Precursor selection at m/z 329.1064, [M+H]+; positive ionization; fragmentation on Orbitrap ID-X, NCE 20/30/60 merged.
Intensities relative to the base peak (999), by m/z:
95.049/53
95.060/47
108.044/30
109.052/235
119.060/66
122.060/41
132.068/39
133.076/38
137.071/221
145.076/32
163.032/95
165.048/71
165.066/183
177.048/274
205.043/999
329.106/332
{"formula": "C16H16N4O2S", "smiles": "Cc1ccc(C=NNC(=O)CSc2nc3ccccc3n2C)o1"}
